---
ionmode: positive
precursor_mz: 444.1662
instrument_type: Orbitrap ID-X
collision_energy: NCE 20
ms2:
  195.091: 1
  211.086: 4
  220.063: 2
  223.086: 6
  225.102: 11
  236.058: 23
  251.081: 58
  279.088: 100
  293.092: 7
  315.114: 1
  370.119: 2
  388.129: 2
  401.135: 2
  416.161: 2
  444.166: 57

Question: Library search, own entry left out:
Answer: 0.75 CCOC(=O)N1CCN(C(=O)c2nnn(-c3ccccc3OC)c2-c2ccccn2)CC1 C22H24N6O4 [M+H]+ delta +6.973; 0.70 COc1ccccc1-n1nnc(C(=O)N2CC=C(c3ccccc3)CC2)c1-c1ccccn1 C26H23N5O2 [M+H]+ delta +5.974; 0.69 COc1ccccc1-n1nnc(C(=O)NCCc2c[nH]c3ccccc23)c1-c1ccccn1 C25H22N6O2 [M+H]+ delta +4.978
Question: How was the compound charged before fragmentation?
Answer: [M+H]+
Question: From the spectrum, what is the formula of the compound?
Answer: C24H21N5O4
Question: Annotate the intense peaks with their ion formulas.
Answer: 279.088 C15H11N4O2+
Question: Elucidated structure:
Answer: c1(-c2c(C(=O)Nc3cccc(C(=O)OCC)c3)nnn2-c2ccccc2OC)ccccn1
